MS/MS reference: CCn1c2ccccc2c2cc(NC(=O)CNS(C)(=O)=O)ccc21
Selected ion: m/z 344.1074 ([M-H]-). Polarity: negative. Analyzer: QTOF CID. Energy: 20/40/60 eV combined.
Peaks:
mz	RA
63.963	31
78.986	126
133.992	108
180.070	223
207.056	1000
209.107	29
237.091	45
266.130	738
344.108	690
CCS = 191.3
